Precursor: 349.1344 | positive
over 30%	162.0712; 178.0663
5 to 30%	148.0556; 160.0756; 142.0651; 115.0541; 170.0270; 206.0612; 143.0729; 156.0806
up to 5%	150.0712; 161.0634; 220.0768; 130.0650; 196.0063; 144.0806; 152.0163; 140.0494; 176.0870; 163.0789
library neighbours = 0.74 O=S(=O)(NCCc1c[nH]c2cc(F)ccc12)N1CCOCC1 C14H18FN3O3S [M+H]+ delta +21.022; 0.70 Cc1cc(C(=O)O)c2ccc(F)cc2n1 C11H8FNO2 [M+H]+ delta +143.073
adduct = [M+H]+
formula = C21H17FN2O2
diagnostic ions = 130.0650 = indolylmethyl (quinolinium)
rdbe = 14
smiles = Cc1c(Cc2ccc3ccccc3n2)c2cc(F)ccc2n1CC(=O)O
instrument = Orbitrap ID-X
collision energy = NCE 60%
